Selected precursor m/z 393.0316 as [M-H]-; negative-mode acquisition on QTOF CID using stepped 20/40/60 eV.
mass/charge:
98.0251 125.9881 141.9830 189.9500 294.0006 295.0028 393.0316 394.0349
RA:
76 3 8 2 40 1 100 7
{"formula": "C17H15ClN2O5S", "fragments": "294.0006 C13H9ClNO3S-, 98.0251 C4H4NO2-", "rdbe": "11", "smiles": "c1cc(Cl)c(O)c(S(=O)(=O)Nc2ccc(CN3C(=O)CCC3=O)cc2)c1"}
